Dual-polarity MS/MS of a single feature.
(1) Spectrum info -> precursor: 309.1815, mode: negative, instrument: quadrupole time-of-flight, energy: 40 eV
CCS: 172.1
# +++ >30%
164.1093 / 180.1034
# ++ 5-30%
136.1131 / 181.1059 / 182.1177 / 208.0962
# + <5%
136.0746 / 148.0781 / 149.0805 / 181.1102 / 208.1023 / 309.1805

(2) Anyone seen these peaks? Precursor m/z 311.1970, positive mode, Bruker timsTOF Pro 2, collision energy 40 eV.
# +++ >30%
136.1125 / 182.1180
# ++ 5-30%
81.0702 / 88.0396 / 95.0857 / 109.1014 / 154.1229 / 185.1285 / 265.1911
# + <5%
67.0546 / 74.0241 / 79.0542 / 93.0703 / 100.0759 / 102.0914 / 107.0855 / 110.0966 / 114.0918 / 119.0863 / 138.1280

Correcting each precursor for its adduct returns 310.1888 from 309.1815 as [M-H]-, 310.1897 from 311.1970 as [M+H]+.
1. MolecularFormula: C16H26N2O4
2. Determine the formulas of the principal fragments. from the [M-H]- precursor, 208.0962 C11H14NO3-, 182.1177 C10H16NO2-, 180.1034 C10H14NO2-, 164.1093 C10H14NO-, 136.1131 C9H14N-
3. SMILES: CC1CN(C(=O)CN2C(C(=O)O)CC3CCCCC32)CCO1
